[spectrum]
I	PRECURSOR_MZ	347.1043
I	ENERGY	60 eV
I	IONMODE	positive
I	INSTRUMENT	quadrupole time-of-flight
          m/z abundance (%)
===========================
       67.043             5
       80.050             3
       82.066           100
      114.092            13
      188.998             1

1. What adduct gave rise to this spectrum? [M+H]+
2. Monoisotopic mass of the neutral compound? 346.0963
3. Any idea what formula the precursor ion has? C14H21Cl2N4O2+
4. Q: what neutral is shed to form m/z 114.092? C8H9Cl2N3O
5. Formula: C14H20Cl2N4O2
6. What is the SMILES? COC1CC(C(=O)NCCNc2ncc(Cl)cc2Cl)N(C)C1
7. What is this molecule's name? (2S,4S)-N-{2-[(3,5-dichloropyridin-2-yl)amino]ethyl}-4-methoxy-1-methylpyrrolidine-2-carboxamide
